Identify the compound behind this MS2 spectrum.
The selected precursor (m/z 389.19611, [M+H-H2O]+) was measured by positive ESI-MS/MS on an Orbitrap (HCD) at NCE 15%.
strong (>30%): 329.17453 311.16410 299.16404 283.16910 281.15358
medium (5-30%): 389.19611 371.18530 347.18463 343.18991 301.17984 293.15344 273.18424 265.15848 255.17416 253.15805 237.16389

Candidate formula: C22H30O7
What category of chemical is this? Lipids and lipid-like molecules / Prenol lipids
Proposed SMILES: C=C1C(=O)C23C(O)C1CCC2C12COC3(O)C(O)C1C(C)(C)CCC2OC(C)=O
Which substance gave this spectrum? Lasiokaurin
